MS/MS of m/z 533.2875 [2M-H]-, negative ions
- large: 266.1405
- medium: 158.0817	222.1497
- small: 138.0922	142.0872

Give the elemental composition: C14H21NO4. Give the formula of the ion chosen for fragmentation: C28H41N2O8-. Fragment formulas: 266.1405 C14H20NO4-; 222.1497 C13H20NO2-; 158.0817 C7H12NO3-. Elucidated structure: O=C(O)CN(C(=O)C1CC=CCC1)C1CCOCC1. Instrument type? Bruker timsTOF Pro 2. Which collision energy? stepped 20/40/60 eV. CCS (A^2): 232.4.
